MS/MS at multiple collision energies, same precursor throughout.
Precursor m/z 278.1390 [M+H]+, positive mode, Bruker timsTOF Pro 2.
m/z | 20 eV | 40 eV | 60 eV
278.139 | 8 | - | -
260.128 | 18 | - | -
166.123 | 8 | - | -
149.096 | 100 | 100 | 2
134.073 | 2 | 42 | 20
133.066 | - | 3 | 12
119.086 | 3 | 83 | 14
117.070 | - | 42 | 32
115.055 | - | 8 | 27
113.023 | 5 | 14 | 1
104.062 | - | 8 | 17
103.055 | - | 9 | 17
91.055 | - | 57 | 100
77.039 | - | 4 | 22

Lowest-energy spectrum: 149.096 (C10H13O+) on top. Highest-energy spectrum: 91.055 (C7H7+) on top.
{"formula": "C15H19NO4", "smiles": "COc1ccc(C)cc1CCNC(=O)C1CC1C(=O)O"}
